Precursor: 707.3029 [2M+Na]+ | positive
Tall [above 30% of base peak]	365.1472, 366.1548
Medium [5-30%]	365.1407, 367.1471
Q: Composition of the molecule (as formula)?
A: C19H22N2O4
Q: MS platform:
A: Bruker timsTOF Pro 2
Q: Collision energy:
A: 20 eV
Q: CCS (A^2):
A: 251.3
